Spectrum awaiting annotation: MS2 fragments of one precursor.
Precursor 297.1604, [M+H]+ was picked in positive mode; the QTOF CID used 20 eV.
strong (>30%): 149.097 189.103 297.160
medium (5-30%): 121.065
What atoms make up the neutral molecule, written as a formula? C18H20N2O2. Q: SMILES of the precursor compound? CCC(Nc1ccc2c(c1)C(=O)NC2)c1ccc(OC)cc1.
